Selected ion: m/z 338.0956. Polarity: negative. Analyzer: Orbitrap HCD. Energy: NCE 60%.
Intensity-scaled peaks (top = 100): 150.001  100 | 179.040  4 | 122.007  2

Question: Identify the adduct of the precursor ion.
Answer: [M-H]-
Question: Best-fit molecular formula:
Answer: C18H17N3O2S
Question: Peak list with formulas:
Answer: 179.040 C9H9NOS-; 150.001 C7H4NOS-
Question: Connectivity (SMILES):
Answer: c1cccc(-c2nnc(CSc3ccc(NC(=O)CC)cc3)o2)c1
Question: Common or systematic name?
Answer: N-(4-{[(5-PHENYL-1,3,4-OXADIAZOL-2-YL)METHYL]SULFANYL}PHENYL)PROPANAMIDE
